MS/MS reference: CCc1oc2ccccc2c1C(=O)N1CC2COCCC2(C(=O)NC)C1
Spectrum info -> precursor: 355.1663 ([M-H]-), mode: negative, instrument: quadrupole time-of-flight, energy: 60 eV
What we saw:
106.0414(19) C7H6O-
133.0257(5)
133.0302(5) C8H5O2-
143.0489(23) C10H7O-
145.0650(100) C10H9O-
CCS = 189.7
